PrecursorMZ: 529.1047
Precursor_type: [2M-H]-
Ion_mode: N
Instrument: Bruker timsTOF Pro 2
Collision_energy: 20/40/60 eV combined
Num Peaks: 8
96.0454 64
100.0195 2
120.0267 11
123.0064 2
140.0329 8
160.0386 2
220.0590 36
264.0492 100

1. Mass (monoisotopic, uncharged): 265.0562
2. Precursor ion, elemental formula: C20H19F6N2O8-
3. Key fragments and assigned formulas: 264.0492 C10H9F3NO4-, 220.0590 C9H9F3NO2-, 140.0329 C4H5F3NO-, 120.0267 C4H4F2NO-, 96.0454 C5H6NO-
4. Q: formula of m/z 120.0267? C4H4F2NO-
5. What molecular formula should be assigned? C10H10F3NO4
6. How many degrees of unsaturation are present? 5
7. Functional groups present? carboxylic acid; amide; furan; trifluoromethyl
8. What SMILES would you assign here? O=C(CCC(F)(F)F)NCc1ccc(C(=O)O)o1
